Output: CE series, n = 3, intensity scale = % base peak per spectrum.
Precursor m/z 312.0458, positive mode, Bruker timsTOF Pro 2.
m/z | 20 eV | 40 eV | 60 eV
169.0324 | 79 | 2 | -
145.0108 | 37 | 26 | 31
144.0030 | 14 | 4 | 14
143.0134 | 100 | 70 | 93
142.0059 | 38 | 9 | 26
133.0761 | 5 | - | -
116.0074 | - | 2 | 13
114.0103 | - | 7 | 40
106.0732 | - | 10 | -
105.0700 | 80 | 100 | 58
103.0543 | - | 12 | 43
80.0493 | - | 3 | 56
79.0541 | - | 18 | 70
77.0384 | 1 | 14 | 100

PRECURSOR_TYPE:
[M+H]+
Label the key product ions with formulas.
169.0324 C8H9O2S+; 142.0059 C6H5ClNO+; 114.0103 C5H5ClN+; 105.0700 C8H9+; 103.0543 C8H7+; 80.0493 C5H6N+; 77.0384 C6H5+
What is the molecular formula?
C14H14ClNO3S
Report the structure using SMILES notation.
c1(S(=O)(=O)Nc2cc(Cl)ccc2O)ccc(C)c(C)c1
What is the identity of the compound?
N-(5-chloro-2-hydroxyphenyl)-3,4-dimethylbenzene-1-sulfonamide
